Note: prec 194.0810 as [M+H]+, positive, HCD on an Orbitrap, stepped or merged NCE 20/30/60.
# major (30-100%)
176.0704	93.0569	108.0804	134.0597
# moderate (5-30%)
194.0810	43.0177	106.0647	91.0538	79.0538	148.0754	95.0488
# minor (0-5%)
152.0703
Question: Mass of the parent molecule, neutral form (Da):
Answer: 193.0739
Question: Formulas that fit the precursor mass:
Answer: C8H13F2NS (+0.2 ppm), C10H11NO3 (-0.9 ppm), C5H12ClN5O (+3.6 ppm)
Question: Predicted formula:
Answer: C10H11NO3
Question: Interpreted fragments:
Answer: 176.0704 C10H10NO2+; 108.0804 C7H10N+; 93.0569 C6H7N+
Question: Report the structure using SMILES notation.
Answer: CC(=O)Nc1cccc(C(=O)O)c1C
Question: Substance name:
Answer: 3-ACETAMIDO-2-METHYLBENZOIC ACID
